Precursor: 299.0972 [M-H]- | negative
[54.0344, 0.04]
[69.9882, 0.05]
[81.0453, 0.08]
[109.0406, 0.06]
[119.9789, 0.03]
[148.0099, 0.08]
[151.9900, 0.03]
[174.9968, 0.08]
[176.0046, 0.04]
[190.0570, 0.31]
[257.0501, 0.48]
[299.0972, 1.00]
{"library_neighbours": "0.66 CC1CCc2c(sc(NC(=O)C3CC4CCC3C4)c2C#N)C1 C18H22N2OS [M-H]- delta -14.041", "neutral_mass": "300.1045", "formula": "C15H16N4OS", "precursor_ion": "C15H15N4OS-", "fragments": "257.0501 C12H9N4OS-, 190.0570 C10H10N2S-, 176.0046 C8H4N2OS-, 174.9968 C8H3N2OS-, 148.0099 C7H4N2S-, 109.0406 C5H5N2O-, 81.0453 C4H5N2-", "rdbe": "10", "smiles": "CC1CCc2c(sc(NC(=O)c3ccn(C)n3)c2C#N)C1", "instrument": "Orbitrap ID-X, MSn scans merged into one pseudo-MS2", "collision_energy": "merged NCE 20/40/45/60"}
